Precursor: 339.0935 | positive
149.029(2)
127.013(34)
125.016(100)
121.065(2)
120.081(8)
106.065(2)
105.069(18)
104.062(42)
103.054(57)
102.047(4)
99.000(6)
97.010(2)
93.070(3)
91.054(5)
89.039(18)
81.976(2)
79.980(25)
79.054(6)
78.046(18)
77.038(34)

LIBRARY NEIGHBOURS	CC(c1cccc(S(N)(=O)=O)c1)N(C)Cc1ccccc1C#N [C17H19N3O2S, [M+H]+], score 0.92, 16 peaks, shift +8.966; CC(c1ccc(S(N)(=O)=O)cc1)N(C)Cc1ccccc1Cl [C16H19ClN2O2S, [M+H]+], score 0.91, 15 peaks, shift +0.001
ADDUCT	[M+H]+
FORMULA	C16H19ClN2O2S
PRECURSOR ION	C16H20ClN2O2S+
SMILES	CC(c1cccc(S(N)(=O)=O)c1)N(C)Cc1ccc(Cl)cc1
NAME	3-(1-{[(4-chlorophenyl)methyl](methyl)amino}ethyl)benzene-1-sulfonamide
INSTRUMENT	Bruker timsTOF Pro 2
COLLISION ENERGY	60 eV
CCS	181.2
